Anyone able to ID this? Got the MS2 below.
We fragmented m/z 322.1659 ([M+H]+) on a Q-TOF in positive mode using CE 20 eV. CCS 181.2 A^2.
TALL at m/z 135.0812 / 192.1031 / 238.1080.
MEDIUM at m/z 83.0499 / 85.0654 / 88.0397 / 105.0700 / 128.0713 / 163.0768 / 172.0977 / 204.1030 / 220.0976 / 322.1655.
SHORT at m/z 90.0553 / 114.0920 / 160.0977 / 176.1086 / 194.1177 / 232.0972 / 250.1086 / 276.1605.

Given [M+H]+, one obtains M = 322.1659 - 1.0073 = 321.1586 Da.
Filtering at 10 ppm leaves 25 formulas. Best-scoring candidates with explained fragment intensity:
C10H23N7O3S +1.0 ppm, 100%
C17H23NO5 +3.1 ppm, 100%
C15H25F2NO2S +3.8 ppm, 82%
C11H24N5O4P +6.3 ppm, 85%
C10H20FN7O4 +7.9 ppm, 100%
Coverage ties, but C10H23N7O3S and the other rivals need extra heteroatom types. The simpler C17H23NO5 is right (+3.1 ppm; RDBE 7).
Key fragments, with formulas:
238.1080 C12H16NO4+, loss of C5H8O
192.1031 C11H14NO2+, loss of C6H10O3
172.0977 C8H14NO3+, loss of C9H10O2
135.0812 C9H11O+, loss of C8H13NO4
88.0397 C3H6NO2+, loss of C14H18O3
Q: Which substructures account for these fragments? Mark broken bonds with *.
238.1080 *N(CC(=O)O)C(=O)COc1ccc(C)cc1C
192.1031 *CN(*)C(=O)COc1ccc(C)cc1C
172.0977 *CN(C(=O)CO*)C1CCOCC1
135.0812 *COc1ccc(C)cc1C
Answer: C17H23NO5, Cc1ccc(OCC(=O)N(CC(=O)O)C2CCOCC2)c(C)c1
